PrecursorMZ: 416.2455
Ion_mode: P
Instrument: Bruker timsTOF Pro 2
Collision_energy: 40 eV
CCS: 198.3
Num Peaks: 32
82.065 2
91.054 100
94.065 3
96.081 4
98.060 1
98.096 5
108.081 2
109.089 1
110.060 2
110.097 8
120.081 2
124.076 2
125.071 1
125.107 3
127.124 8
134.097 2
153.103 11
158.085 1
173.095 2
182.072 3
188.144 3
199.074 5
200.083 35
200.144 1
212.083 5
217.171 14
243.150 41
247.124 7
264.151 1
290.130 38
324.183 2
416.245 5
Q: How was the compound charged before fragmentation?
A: [M+H]+
Q: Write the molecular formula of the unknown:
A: C25H29N5O
Q: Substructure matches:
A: tertiary amine, urea, benzene ring, pyrrolidine, pyrazole
Q: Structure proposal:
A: Cn1cc(NC(=O)N2CCC3(CCN(Cc4ccccc4)C3)C2)c(-c2ccccc2)n1
